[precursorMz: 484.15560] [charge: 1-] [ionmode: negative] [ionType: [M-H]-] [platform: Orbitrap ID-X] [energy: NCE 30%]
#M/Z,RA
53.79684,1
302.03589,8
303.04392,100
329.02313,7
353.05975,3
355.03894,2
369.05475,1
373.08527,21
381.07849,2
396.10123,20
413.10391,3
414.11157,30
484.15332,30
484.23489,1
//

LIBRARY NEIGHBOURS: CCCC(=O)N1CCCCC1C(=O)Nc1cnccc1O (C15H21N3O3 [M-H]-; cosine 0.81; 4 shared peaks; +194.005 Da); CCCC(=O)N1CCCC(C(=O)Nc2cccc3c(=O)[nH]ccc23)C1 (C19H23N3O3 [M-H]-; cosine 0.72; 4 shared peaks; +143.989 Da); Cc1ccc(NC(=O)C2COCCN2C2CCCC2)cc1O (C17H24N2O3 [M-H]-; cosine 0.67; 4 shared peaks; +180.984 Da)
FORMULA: C24H25ClFN5O3
FRAGMENTS: 373.08527 C21H14ClN4O-
CLASS: Organoheterocyclic compounds > Diazanaphthalenes > Benzodiazines
GROUPS: amide; tertiary amine; aniline nitrogen; benzene ring; pyrimidine; aryl fluoride; aryl chloride
SMILES: CN(C)CC=CC(=O)Nc1cc2c(Nc3ccc(F)c(Cl)c3)ncnc2cc1OC1CCOC1
NAME: Afatinib
